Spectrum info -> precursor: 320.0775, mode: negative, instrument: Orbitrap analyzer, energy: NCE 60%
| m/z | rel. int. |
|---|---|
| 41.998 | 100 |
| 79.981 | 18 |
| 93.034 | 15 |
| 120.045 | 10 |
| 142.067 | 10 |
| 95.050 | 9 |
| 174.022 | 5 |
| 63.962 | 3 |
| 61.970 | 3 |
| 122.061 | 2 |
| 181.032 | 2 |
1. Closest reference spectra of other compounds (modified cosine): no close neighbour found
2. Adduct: [M-H]-
3. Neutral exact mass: 321.0846
4. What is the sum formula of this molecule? C13H17F2NO4S
5. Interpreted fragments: 142.067 C7H9FNO-; 120.045 C7H6NO-; 95.050 C6H7O-; 93.034 C6H5O-; 79.981 H2NO2S-; 63.962 O2S-; 41.998 CNO-
6. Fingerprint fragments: 41.998 = cyanate
7. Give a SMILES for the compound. O=C(NS(=O)(=O)c1cc(C)oc1C)C1CCCC(F)(F)C1
